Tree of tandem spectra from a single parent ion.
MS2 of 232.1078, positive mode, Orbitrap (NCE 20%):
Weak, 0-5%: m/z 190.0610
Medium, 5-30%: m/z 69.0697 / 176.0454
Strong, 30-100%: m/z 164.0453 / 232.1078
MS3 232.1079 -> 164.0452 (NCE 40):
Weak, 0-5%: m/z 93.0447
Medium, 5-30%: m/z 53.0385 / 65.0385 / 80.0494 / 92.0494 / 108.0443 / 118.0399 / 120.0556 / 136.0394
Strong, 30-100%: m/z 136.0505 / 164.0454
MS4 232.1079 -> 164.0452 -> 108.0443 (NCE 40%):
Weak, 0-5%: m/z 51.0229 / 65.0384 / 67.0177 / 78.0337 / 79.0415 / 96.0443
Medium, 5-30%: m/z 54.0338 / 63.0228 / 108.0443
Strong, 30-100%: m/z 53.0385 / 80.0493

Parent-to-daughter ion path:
C12H14N3O2+ -(C5H8)-> C7H6N3O2+ -(CN2O)-> C6H6NO+
Adduct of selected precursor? [M+H]+. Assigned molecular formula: C12H13N3O2. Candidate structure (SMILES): CC(C1CC1)n1ncc2cc(C(=O)O)cnc21. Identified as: 1-(1-cyclopropylethyl)-1H-pyrazolo[3,4-b]pyridine-5-carboxylic acid.
